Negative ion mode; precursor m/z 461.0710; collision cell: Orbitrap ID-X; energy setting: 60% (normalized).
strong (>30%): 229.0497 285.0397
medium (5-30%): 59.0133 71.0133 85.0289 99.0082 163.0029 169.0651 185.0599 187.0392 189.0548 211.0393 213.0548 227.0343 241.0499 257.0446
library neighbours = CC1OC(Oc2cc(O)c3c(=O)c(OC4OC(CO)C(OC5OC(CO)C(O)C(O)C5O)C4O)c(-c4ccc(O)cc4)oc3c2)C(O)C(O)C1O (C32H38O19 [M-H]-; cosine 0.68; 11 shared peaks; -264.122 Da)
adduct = [M-H]-
formula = C21H18O12
fragments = 285.0397 C15H9O6-; 257.0446 C14H9O5-; 85.0289 C4H5O2-
neutral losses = C6H8O6 (an anhydro-hexuronic acid) to 285.0397
smiles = O=C(O)C1OC(Oc2c(-c3ccc(O)cc3)oc3cc(O)cc(O)c3c2=O)C(O)C(O)C1O
name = Kaempferol 3-O-glucuronide
reported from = Centella asiatica, Phaseolus vulgaris and others
